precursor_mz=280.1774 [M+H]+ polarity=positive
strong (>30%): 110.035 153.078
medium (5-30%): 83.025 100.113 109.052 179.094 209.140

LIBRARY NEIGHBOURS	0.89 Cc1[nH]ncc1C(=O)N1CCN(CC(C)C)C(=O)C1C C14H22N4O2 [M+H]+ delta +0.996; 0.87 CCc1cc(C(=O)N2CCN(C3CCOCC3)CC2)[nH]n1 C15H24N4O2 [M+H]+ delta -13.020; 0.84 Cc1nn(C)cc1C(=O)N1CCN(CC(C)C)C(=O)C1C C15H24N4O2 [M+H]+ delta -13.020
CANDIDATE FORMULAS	C10H22FN5O3 (-1.9 ppm), C13H21N5O2 (+2.1 ppm), C13H29NOS2 (+3.8 ppm); 8 CHNOPSFCl formulas within 10 ppm
FORMULA	C13H21N5O2
FRAGMENTS	209.140 C10H17N4O+, 179.094 C8H11N4O+, 153.078 C6H9N4O+, 110.035 C4H4N3O+, 109.052 C4H5N4+, 100.113 C6H14N+
NAME	3-methyl-4-(2-methyl-2H-1,2,3-triazole-4-carbonyl)-1-(2-methylpropyl)piperazin-2-one
SMILES	C(C(C)C)N1CCN(C(=O)c2cnn(C)n2)C(C)C1=O
INSTRUMENT	Bruker timsTOF Pro 2
COLLISION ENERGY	40 eV
CCS	167.6
